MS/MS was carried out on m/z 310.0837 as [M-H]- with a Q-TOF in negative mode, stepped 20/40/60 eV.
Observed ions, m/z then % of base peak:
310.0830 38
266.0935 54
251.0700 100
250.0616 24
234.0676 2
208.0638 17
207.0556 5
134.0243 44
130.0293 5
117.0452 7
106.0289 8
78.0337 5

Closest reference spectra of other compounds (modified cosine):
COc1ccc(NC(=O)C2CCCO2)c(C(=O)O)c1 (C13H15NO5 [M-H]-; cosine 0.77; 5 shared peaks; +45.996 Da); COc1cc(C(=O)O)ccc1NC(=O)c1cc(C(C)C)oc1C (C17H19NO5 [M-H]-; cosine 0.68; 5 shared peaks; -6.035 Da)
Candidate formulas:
C16H13N3O4 (+1.2 ppm), C11H19FNO6P (-7.8 ppm), C12H19ClFNO5 (-8.4 ppm); 51 CHNOPSFCl formulas within 10 ppm
What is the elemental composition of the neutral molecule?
C16H13N3O4
Major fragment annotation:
266.0935 C15H12N3O2-, 250.0616 C14H8N3O2-, 134.0243 C7H4NO2-, 117.0452 C7H5N2-, 106.0289 C6H4NO-
Determine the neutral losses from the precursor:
CO2 (carbon dioxide) to 266.0935
How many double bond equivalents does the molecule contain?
12
Structural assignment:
O=C(Nc1ccc(OC)cc1C(=O)O)c1cn2ccccc2n1
